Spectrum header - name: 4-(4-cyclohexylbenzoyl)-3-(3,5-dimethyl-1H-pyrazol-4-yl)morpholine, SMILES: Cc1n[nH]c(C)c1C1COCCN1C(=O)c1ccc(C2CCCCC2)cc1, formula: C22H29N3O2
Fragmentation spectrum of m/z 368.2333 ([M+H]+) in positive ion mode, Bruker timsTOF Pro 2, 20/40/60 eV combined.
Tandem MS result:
187.1126 (100) / 368.2345 (50) / 230.1545 (18) / 91.0548 (13) / 139.0875 (5) / 117.0705 (5) / 105.0341 (4) / 105.0704 (3) / 159.1175 (3) / 131.0862 (2)
Collision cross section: 205.0
